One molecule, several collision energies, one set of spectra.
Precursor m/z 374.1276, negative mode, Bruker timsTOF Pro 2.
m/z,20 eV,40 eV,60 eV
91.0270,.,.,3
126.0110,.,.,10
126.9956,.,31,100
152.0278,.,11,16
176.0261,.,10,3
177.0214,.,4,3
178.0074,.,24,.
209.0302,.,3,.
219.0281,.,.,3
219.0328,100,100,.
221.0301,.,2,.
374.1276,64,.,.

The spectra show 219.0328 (C11H8ClN2O-) as the strongest signal at low energy, with 126.9956 (C6H4ClO-) taking its place at high energy.
1. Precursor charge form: [M-H]-
2. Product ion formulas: 219.0328 C11H8ClN2O-; 126.9956 C6H4ClO-
3. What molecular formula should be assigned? C19H22ClN3O3
4. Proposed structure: CCC1(CO)CCCN1C(=O)Nc1ccnc(Oc2ccccc2Cl)c1
